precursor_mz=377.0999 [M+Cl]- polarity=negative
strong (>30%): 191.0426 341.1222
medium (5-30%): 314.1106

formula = C15H17F3N4O2
groups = amide, nitrile, trifluoromethyl
smiles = CC(C(=O)NC1(C#N)CCCCC1)n1nc(C(F)(F)F)ccc1=O
name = N-(1-cyanocyclohexyl)-2-[6-oxo-3-(trifluoromethyl)-1,6-dihydropyridazin-1-yl]propanamide
instrument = Orbitrap ID-X
collision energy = NCE 20%
